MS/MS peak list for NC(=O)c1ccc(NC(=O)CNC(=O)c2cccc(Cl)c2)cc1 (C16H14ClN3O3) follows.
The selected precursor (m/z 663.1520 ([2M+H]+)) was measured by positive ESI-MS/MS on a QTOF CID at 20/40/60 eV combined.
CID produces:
MZ, Abund
120.0454, 181
137.0722, 999
138.0707, 20
138.9956, 297
168.0218, 119
196.0181, 119
